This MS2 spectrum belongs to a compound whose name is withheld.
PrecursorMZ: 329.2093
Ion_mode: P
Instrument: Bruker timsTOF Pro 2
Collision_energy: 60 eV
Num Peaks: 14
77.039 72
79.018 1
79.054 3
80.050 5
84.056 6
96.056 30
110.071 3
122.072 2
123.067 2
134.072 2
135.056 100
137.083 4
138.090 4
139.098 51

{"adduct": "[M+H]+", "formula": "C17H24N6O", "smiles": "Cc1nnc2n1CCN(C(=O)c1cc(C3CC3)nn1C(C)(C)C)C2"}
